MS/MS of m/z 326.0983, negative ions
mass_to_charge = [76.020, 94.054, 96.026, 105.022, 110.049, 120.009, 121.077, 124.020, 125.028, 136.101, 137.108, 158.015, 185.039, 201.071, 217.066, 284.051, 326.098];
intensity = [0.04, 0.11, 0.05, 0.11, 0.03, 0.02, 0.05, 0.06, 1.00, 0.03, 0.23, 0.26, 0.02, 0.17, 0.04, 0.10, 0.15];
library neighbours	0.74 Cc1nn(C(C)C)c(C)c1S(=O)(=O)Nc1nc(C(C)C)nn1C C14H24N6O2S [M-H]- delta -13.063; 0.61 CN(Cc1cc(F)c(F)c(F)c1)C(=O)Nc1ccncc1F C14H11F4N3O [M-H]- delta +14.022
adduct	[M-H]-
candidate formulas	C14H18FN3O3S (+0.9 ppm), C17H14F5N (+2.9 ppm), C10H20ClFN5O2P (+8.7 ppm); 56 CHNOPSFCl formulas within 10 ppm
formula	C14H18FN3O3S
fragments	284.051 C11H11FN3O3S-, 137.108 C8H13N2-, 124.020 C6H3FNO-, 105.022 C6H3NO-, 94.054 C5H6N2-
rdbe	7
groups	phenol, aniline nitrogen, sulfonamide, benzene ring, pyrazole, aryl fluoride
smiles	Cc1nn(C(C)C)c(C)c1S(=O)(=O)Nc1cc(O)ccc1F
instrument	Bruker timsTOF Pro 2
collision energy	40 eV
ccs	173.3
